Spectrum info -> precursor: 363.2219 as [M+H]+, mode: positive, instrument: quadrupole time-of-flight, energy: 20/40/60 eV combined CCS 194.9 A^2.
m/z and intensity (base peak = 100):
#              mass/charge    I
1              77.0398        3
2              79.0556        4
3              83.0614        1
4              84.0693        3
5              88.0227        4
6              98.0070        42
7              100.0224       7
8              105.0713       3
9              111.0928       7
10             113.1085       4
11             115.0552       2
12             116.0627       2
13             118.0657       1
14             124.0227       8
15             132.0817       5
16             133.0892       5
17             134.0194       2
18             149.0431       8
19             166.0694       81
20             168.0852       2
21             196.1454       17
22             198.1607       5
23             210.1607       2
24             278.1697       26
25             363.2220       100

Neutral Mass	362.2140
Formula	C19H30N4OS
Precursor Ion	C19H31N4OS+
Fragments	278.1697 C15H24N3S+, 196.1454 C10H18N3O+, 166.0694 C9H12NS+, 124.0227 C6H6NS+, 98.0070 C4H4NS+
Groups	amide, tertiary amine, piperazine, thiazole
Smiles	CC(C(=O)NC1CC1)N1CCN(Cc2cnc(C3CCCC3)s2)CC1
